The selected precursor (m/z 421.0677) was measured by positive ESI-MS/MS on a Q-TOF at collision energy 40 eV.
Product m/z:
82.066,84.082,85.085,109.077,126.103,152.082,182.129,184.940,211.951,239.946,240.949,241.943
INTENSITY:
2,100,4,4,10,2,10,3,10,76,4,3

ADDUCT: [M+H]+
NEUTRAL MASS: 420.0597
FORMULA: C18H18BrFN4O2
FRAGMENTS: 239.946 C9H4BrFNO+, 211.951 C8H4BrFN+, 182.129 C9H16N3O+, 126.103 C6H12N3+, 84.082 C5H10N+
SMILES: c1c(Br)cc(F)c2cc(C(=O)N3CCCCC3c3noc(CC)n3)[nH]c12
NAME: 6-bromo-2-[2-(5-ethyl-1,2,4-oxadiazol-3-yl)piperidine-1-carbonyl]-4-fluoro-1H-indole
